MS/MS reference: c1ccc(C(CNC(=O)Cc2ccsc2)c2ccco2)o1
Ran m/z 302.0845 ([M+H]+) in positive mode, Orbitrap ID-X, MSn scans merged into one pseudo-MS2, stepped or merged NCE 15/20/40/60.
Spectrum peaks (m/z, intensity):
> 30 %: 65.0384 [C5H5+]	93.0333 [C6H5O+]	97.0105 [C5H5S+]	142.0321 [C6H8NOS+]	161.0597 [C10H9O2+]
5–30 %: 105.0697 [C8H9+]	110.0600 [C6H8NO+]
